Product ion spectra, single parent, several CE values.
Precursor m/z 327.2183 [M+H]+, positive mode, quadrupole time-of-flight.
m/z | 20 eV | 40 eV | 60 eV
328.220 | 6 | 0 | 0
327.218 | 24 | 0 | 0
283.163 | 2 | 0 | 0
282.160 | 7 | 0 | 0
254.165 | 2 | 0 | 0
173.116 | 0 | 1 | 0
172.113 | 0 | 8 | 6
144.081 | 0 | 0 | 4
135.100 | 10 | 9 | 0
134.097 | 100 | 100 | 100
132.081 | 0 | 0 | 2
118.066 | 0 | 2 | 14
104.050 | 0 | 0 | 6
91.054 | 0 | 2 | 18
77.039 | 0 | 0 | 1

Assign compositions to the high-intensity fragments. 134.097 C9H12N+; 118.066 C8H8N+; 91.054 C7H7+. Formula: C19H26N4O. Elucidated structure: Cc1cnn(C2CCCN(C(=O)C(c3ccccc3)N(C)C)C2)c1. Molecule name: 2-(dimethylamino)-1-[3-(4-methyl-1H-pyrazol-1-yl)piperidin-1-yl]-2-phenylethan-1-one.
